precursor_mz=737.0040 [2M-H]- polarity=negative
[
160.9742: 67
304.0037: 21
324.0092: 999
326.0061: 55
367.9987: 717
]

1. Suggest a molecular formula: C11H10F3N3O4S2
2. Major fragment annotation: 324.0092 C10H9F3N3O2S2-
3. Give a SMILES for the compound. Cc1sc(C(=O)O)cc1S(=O)(=O)Nc1cn(C)nc1C(F)(F)F
4. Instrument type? Bruker timsTOF Pro 2
5. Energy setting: 40 eV
6. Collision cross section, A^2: 236.1
